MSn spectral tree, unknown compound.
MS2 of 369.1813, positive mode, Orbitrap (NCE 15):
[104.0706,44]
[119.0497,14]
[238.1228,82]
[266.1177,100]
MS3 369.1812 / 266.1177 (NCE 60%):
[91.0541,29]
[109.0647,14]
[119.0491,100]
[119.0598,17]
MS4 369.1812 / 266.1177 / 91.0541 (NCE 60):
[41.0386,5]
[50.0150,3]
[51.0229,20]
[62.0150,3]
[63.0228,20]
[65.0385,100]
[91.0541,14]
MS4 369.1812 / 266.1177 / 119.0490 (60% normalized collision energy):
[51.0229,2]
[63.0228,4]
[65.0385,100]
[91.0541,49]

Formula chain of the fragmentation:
C21H25N2O4+, minus C4H9NO2 gives C17H16NO2+, minus C10H9NO2 gives C7H7+
C21H25N2O4+, minus C4H9NO2 gives C17H16NO2+, minus C9H9NO gives C8H7O+
ADDUCT: [M+H]+
FORMULA: C21H24N2O4
CLASS: Peptidomimetics / Hybrid peptides
SMILES: COC(=O)CCNC(=O)C(Cc1ccccc1)NC(=O)c1ccc(C)cc1
